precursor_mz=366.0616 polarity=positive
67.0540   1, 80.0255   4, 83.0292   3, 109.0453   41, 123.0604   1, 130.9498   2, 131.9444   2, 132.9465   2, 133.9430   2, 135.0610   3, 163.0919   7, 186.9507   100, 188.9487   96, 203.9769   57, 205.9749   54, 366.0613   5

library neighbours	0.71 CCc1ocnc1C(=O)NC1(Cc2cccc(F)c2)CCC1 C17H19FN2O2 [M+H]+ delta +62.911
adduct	[M+H]+
formula	C16H17BrFN3O
fragments	203.9769 C5H7BrN3O+, 186.9507 C5H4BrN2O+, 163.0919 C11H12F+, 135.0610 C9H8F+, 109.0453 C7H6F+
smiles	Cc1n[nH]c(C(=O)NC2(Cc3cccc(F)c3)CCC2)c1Br
instrument	Bruker timsTOF Pro 2
collision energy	20/40/60 eV combined
ccs	169.5
